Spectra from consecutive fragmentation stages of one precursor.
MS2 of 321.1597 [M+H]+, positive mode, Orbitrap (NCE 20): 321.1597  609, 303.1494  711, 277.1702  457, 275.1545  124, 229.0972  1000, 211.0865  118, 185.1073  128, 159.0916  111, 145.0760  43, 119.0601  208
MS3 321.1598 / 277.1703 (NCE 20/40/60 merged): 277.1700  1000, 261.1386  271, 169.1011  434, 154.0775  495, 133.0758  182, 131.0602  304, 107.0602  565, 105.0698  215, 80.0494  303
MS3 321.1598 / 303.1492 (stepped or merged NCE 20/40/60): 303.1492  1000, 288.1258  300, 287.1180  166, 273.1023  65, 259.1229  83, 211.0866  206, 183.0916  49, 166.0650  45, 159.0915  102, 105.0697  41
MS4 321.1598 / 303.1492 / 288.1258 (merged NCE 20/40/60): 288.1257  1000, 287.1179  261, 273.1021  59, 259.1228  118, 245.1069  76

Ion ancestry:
C20H21N2O2+, minus CO2 gives C19H21N2+
C20H21N2O2+, minus H2O gives C20H19N2O+, minus CH3 gives C19H16N2O+
Which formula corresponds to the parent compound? C20H20N2O2. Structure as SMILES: Cc1ccc(C2Nc3ccccc3NC3=C2C(=O)OC(C)C3)cc1.
